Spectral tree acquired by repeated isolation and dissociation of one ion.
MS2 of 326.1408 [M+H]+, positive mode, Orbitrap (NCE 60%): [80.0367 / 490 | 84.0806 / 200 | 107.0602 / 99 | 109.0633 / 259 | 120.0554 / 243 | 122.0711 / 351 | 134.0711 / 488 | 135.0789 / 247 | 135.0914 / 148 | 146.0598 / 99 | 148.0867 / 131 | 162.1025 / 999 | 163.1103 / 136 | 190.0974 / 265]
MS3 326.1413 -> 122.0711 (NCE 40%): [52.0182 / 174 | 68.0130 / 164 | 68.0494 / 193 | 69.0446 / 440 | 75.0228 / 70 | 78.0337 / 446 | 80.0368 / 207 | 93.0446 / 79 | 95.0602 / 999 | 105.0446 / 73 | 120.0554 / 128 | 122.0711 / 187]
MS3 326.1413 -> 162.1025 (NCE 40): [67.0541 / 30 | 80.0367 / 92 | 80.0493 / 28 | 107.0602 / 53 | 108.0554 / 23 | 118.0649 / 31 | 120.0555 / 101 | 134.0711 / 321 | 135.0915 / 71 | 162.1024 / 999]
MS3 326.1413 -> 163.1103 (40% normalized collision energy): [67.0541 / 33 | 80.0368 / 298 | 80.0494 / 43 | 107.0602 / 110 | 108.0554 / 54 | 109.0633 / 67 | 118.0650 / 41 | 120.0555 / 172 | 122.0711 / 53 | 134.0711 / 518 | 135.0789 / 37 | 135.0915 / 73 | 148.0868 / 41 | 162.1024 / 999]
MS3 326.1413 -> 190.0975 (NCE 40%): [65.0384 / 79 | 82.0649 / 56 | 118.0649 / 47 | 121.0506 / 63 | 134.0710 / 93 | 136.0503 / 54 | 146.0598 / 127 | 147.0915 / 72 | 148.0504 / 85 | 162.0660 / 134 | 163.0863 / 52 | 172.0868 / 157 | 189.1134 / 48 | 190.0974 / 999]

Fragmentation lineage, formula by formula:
C17H17FN5O+ -(C11H9FN2O)-> C6H8N3+
C17H17FN5O+ -(C8H5FN2O)-> C9H12N3+
C17H17FN5O+ -(C8H4FN2O)-> C9H13N3+
{"formula": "C17H16FN5O", "smiles": "Fc1ccccc1-c1noc(-c2cncnc2N2CCCCC2)n1"}
